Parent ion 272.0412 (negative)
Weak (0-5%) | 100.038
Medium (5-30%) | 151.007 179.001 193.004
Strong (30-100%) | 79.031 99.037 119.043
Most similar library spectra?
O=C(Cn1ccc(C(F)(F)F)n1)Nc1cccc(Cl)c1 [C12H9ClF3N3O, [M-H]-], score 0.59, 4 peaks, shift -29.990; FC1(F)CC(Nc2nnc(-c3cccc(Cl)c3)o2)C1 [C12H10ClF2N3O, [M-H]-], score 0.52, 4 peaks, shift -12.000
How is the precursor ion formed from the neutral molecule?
[M-H]-
Elemental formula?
C11H10ClF2N3O
Major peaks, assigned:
193.004 C8H4ClN3O-; 179.001 C8H4ClN2O-; 151.007 C7H4ClN2-
SMILES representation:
CC(F)(F)CNc1nnc(-c2cccc(Cl)c2)o1
Which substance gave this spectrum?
5-(3-chlorophenyl)-N-(2,2-difluoropropyl)-1,3,4-oxadiazol-2-amine
Instrument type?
Bruker timsTOF Pro 2
Collision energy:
40 eV
CCS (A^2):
159.4
